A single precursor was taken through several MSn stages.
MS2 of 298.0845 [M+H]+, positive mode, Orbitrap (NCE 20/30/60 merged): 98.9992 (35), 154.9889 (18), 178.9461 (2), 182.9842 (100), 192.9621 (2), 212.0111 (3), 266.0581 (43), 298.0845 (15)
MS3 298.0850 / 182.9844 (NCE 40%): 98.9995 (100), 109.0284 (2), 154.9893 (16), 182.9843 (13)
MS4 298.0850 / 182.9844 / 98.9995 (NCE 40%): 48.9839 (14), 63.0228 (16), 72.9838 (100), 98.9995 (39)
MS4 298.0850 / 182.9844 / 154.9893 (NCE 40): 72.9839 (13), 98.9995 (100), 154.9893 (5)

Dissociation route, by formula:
C14H17ClNO4+, minus C6H13NO gives C8H4ClO3+, minus CO gives C7H4ClO2+
Question: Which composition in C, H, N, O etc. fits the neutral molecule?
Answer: C14H16ClNO4
Question: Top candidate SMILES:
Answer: COC1CCN(C(=O)c2ccc(C(=O)O)cc2Cl)CC1
